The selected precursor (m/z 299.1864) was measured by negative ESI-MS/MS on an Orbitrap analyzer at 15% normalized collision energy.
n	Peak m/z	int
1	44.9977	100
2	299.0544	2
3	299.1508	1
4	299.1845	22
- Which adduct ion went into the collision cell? [M+HCOO]-
- Provide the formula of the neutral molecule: C15H26O3
